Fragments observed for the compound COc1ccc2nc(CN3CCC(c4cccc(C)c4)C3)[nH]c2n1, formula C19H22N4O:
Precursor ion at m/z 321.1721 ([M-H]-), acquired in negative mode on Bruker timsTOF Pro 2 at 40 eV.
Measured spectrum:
146.036 100 C7H4N3O-
161.060 8 C8H7N3O-
306.148 7 C18H18N4O-
321.172 4 C19H21N4O-
203.094 3 C10H11N4O-
188.071 3 C9H8N4O-
Collision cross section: 182.4
